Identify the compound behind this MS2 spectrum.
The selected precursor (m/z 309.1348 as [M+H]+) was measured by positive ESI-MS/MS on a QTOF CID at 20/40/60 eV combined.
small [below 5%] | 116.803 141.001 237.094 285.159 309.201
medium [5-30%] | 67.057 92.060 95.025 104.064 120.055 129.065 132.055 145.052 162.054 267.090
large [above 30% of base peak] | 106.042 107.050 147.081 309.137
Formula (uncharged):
C17H16N4O2
functional_groups:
phenol; benzene ring
Predicted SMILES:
c1cc(C(Cc2nc(-c3cnccn3)no2)C2CC2)ccc1O
